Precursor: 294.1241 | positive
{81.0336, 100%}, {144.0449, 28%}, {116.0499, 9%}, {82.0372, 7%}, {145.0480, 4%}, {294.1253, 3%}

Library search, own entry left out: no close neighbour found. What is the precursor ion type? [M+H]+. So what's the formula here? C17H15N3O2. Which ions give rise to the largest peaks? 144.0449 C9H6NO+, 116.0499 C8H6N+, 81.0336 C5H5O+. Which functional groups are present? amide, nitrile, benzene ring, indole, furan. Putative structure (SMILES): N#CCCN(Cc1ccco1)C(=O)c1ccc2cc[nH]c2c1. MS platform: Bruker timsTOF Pro 2. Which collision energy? 20/40/60 eV combined. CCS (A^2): 168.2.
